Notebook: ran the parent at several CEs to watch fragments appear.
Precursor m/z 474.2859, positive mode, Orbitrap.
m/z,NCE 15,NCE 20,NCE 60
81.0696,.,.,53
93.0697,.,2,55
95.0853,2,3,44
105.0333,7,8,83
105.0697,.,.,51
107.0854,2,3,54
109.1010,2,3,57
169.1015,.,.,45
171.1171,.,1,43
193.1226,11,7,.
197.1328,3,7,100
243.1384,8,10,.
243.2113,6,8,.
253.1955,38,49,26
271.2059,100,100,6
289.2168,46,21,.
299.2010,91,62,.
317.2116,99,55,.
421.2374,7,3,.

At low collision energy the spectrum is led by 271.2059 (C19H27O+); at high energy, 197.1328 (C15H17+) takes over.
1. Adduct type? [M+NH4]+
2. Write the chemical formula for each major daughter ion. 317.2116 C20H29O3+; 299.2010 C20H27O2+; 289.2168 C19H29O2+; 271.2059 C19H27O+; 253.1955 C19H25+; 243.1384 C16H19O2+; 197.1328 C15H17+; 193.1226 C12H17O2+
3. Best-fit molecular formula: C27H36O6
4. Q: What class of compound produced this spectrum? Lipids and lipid-like molecules > Prenol lipids > Diterpenoids
5. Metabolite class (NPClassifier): Terpenoids; Diterpenoids; Labdane diterpenoids
6. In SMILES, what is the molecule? C=C1C(O)C(OC(=O)c2ccccc2)C2C(C)(C(=O)O)CCCC2(C)C1CCC(C)=CCO
7. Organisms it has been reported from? Scoparia dulcis
